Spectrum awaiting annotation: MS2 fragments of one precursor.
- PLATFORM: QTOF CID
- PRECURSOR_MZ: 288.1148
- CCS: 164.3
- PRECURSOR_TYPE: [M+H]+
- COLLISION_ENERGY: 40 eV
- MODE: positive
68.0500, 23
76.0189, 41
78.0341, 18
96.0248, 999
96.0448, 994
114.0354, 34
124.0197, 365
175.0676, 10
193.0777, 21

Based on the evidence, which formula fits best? C15H14FN3O2
Please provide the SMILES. O=C(c1ccc(F)cn1)N1CCC(Oc2cccnc2)C1
